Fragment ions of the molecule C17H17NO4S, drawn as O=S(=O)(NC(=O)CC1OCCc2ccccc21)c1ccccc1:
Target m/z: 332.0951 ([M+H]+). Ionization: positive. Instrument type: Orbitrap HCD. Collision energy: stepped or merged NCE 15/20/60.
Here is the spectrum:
m/z;intensité
55.0176;0.03
79.0538;0.04
91.0538;0.12
98.0961;0.06
103.0538;0.03
105.0695;0.22
115.0538;0.04
119.0487;0.03
133.0644;1.00
201.0213;0.03
266.0847;0.03
